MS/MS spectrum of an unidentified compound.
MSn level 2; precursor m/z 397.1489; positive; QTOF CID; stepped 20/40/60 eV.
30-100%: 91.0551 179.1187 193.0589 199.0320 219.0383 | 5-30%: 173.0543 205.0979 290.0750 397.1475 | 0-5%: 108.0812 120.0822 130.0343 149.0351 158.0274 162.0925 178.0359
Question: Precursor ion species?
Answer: [M+H]+
Question: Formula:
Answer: C18H19F3N4O3
Question: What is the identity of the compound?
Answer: N-benzyl-3-({[4-methoxy-6-(trifluoromethyl)pyridin-3-yl]carbamoyl}amino)propanamide
Question: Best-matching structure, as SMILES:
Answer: FC(F)(F)c1cc(OC)c(NC(=O)NCCC(=O)NCc2ccccc2)cn1
